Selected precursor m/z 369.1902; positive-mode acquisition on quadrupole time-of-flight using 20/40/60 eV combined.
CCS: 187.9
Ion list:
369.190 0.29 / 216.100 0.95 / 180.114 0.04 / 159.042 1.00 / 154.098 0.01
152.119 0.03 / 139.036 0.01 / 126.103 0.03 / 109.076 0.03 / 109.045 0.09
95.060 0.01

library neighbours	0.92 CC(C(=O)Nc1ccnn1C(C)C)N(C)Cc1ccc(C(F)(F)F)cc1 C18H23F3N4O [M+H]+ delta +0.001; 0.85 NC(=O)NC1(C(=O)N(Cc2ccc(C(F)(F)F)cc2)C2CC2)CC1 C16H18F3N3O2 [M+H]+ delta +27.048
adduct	[M+H]+
formula	C18H23F3N4O
smiles	Cc1nn(C)c(C)c1NC(=O)C(C)N(C)Cc1ccc(C(F)(F)F)cc1
